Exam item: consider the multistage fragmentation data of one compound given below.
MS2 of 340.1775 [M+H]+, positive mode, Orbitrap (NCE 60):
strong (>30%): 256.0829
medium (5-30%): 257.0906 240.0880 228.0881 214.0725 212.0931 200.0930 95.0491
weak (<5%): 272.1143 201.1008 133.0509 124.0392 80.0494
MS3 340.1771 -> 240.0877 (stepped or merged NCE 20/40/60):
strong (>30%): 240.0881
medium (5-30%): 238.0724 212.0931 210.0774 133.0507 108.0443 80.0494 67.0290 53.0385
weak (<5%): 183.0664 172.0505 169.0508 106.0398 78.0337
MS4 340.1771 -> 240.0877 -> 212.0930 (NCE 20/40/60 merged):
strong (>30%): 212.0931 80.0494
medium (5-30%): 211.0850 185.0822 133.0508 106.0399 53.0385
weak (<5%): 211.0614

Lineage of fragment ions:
C18H22N5O2+ -(C6H12O)-> C12H10N5O+ -(CO)-> C11H10N5+
Question: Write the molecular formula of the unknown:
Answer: C18H21N5O2
Question: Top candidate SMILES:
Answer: COc1ccc(Nc2ncnc3c2ncn3C)cc1OC1CCCC1
